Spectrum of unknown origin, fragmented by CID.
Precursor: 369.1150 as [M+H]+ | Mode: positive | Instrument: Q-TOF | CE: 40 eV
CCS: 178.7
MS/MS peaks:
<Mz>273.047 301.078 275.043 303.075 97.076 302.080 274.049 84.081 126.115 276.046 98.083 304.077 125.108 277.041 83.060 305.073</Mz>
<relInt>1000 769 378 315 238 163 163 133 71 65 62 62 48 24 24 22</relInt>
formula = C16H21ClN4O2S
smiles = O=S(=O)(c1ccc(Cl)cc1)N1CCN(CCCn2ccnc2)CC1
